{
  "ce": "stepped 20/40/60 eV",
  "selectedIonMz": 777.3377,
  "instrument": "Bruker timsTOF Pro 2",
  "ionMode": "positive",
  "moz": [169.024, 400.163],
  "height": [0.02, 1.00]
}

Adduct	[2M+Na]+
Formula	C22H23N3O3
Fragments	400.163 C22H23N3NaO3+
